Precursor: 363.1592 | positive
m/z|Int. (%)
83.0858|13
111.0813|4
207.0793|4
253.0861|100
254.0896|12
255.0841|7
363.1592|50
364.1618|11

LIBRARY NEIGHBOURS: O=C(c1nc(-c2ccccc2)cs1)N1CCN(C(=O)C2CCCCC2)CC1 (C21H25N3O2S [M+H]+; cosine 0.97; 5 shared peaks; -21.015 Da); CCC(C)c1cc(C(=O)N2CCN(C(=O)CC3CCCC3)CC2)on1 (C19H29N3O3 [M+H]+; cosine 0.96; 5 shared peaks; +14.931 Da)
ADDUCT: [M+H]+
FORMULA: C15H26N2O6S
SMILES: CS(=O)(=O)N(CC(=O)O)CC1CN(C(=O)C2CCCCC2)CCO1
INSTRUMENT: Bruker timsTOF Pro 2
COLLISION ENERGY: 20 eV
CCS: 179.5
